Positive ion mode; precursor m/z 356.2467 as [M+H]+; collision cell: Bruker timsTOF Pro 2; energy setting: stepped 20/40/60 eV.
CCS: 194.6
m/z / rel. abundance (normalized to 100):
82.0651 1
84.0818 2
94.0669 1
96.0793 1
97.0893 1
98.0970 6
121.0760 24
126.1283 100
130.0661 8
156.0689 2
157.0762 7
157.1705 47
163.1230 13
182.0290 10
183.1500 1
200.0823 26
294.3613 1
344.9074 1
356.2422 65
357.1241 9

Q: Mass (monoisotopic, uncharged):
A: 355.2372
Q: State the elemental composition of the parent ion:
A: C20H30N5O+
Q: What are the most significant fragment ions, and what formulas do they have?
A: 200.0823 C11H10N3O+; 157.1705 C9H21N2+; 126.1283 C8H16N+
Q: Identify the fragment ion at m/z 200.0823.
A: C11H10N3O+
Q: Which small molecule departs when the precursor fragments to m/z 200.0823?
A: C9H20N2
Q: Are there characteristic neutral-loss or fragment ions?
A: 84.0818 = tetrahydropyridinium (piperidine type)
Q: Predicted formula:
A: C20H29N5O
Q: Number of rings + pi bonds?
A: 9
Q: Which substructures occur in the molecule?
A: tertiary amine, urea, benzene ring, piperidine, imidazole
Q: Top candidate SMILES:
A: C(C)N1CCC(N(C)C(=O)NCc2ccccc2-n2ccnc2)C(C)C1
